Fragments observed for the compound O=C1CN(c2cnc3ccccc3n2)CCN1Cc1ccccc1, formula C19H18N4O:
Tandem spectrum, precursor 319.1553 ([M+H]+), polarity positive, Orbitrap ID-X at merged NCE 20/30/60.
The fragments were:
{"masses": [65.0384, 91.0541, 131.0602, 134.0963, 145.0758, 158.0711, 172.0868, 186.1025, 227.0927, 291.1604, 319.1551],
 "heights": [2, 100, 4, 19, 4, 3, 6, 18, 4, 8, 60],
 "annotation": ["", "C7H7+", "C8H7N2+", "C9H12N+", "C9H9N2+", "C9H8N3+", "C10H10N3+", "C11H12N3+", "C12H11N4O+", "C18H19N4+", "C19H19N4O+"]}
